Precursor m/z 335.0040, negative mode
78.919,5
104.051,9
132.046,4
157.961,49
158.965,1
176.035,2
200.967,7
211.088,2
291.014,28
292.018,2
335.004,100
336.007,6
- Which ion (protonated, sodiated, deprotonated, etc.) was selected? [M-H]-
- Molecular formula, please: C14H13BrN2O3
- Structure, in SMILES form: Cn1cc(Br)cc1C(=O)NCc1cccc(C(=O)O)c1
- Which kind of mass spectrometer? Bruker timsTOF Pro 2
- Which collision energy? 20 eV
- CCS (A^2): 177.8
